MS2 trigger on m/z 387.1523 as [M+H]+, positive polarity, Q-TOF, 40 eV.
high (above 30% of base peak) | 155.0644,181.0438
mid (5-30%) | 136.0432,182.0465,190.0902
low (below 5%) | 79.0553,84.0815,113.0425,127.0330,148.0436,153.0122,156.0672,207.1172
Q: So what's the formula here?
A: C16H26N4O3S2
Q: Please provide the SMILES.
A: C(=O)(Nc1nc2c(s1)CCCC2)NC1CCN(S(=O)(=O)CCC)CC1
Q: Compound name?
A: 1-[1-(propane-1-sulfonyl)piperidin-4-yl]-3-(4,5,6,7-tetrahydro-1,3-benzothiazol-2-yl)urea
